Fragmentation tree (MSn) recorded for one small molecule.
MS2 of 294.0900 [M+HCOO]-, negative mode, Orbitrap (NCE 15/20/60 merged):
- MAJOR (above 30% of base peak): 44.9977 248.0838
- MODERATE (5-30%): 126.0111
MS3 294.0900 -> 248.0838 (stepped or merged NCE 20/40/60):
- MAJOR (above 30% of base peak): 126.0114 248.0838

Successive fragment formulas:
C15H17ClNO3- -(CH2O2)-> C14H15ClNO-
{"formula": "C14H16ClNO", "smiles": "O=C(Nc1cccc(Cl)c1)C1C2CCCCC21"}
